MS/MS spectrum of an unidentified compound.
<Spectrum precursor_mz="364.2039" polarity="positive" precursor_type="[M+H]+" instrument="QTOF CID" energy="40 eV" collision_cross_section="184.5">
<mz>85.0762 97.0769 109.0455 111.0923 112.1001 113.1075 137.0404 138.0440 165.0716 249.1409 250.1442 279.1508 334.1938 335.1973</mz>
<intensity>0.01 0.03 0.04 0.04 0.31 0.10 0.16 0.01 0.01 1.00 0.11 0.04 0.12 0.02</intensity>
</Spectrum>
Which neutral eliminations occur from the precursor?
CH2O (formaldehyde) to 334.1938
What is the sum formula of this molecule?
C19H26FN3O3
Connectivity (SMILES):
CC(C(=O)NC1CC1)N1CCN(Cc2cc(F)cc3c2OCOC3)CC1
